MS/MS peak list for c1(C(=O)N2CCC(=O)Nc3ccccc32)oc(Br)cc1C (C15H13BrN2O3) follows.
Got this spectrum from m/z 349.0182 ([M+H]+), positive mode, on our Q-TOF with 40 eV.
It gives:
ProductMz,Rel. Int.,label
186.939,100,C6H4BrO2+
130.949,15,C4H4Br+
145.076,10,C9H9N2+
276.998,2,C12H10BrN2O+
170.084,2,C11H10N2+
